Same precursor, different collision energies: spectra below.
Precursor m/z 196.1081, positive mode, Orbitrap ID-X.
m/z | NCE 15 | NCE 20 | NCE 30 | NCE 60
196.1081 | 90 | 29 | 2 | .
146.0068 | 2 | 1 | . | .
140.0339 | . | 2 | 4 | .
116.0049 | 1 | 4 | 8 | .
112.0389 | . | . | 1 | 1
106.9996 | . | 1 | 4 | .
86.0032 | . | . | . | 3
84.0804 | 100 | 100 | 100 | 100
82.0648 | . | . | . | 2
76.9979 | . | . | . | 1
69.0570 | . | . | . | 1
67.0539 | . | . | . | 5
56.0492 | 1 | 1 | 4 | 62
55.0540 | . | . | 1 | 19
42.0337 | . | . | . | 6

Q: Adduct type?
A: [M+H]+
Q: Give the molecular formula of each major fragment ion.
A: 84.0804 C5H10N+, 56.0492 C3H6N+, 55.0540 C4H7+
Q: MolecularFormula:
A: C9H13N3O2
Q: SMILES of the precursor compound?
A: C1NCCCC1n1ccc(C(=O)O)n1
